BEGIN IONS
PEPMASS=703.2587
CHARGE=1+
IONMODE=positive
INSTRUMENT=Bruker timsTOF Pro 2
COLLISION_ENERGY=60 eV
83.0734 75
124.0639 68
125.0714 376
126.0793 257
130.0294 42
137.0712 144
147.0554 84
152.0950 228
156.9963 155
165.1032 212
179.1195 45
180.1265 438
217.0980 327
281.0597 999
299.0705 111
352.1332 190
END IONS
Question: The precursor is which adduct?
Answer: [2M+H]+
Question: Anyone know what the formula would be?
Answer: C16H21N3O4S
Question: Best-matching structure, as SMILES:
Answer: CC(C)c1nnc(COc2ccc(S(=O)(=O)NCC3CC3)cc2)o1
